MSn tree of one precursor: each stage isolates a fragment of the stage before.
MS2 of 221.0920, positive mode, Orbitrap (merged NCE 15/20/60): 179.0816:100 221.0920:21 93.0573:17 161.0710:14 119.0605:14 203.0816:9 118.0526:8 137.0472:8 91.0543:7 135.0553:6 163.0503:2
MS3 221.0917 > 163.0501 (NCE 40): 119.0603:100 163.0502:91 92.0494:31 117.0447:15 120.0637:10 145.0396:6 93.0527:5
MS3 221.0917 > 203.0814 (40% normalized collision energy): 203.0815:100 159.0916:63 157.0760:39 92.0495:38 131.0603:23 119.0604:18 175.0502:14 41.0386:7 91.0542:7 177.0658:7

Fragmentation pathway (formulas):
C11H13N2O3+ -(C3H6O)-> C8H7N2O2+
C11H13N2O3+ -(H2O)-> C11H11N2O2+
{"adduct": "[M+H]+", "formula": "C11H12N2O3", "smiles": "CC1CC(=O)Nc2cc(C(=O)O)ccc2N1"}
